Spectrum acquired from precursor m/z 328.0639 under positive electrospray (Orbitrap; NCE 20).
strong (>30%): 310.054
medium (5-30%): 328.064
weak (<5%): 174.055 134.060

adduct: [M+H]+
formula: C17H13NO4S
precursor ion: C17H14NO4S+
neutral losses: H2O (water) to 310.054
rdbe: 12
groups: carboxylic acid, benzene ring, pyridine
smiles: Cn1c(=O)c(Sc2ccccc2C(=O)O)c(O)c2ccccc21
name: 2-[(1,2-Dihydro-4-hydroxy-1-methyl-2-oxo-3-quinolinyl)thio]benzoic acid
